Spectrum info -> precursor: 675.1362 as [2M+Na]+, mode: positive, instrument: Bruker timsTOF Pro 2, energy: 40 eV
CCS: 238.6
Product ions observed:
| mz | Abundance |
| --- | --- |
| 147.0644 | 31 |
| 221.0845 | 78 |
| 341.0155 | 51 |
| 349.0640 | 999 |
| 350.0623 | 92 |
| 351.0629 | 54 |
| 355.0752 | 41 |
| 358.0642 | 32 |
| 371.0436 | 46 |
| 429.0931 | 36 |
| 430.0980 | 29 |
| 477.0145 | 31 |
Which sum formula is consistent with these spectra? C14H15FN2O4S. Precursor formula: C28H30F2N4NaO8S2+.
